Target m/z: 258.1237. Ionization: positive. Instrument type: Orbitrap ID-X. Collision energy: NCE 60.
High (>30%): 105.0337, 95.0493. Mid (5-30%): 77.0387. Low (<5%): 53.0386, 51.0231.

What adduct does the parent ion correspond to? [M+H]+
Formula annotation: C14H15N3O2
Structure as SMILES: Cc1nnc(C2CCCN2C(=O)c2ccccc2)o1
